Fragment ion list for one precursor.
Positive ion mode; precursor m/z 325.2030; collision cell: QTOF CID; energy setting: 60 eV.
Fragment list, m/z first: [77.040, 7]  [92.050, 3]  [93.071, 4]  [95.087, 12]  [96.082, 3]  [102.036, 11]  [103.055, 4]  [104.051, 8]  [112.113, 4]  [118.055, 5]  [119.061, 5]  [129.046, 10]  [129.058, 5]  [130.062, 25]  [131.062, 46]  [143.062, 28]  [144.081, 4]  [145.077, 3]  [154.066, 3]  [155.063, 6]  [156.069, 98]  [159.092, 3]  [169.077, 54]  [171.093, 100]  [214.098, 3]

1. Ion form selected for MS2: [M+H]+
2. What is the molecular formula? C19H24N4O
3. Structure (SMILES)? O=C(NCc1nc2ccccc2n1C1CC1)N1CCCC2(CC2)C1
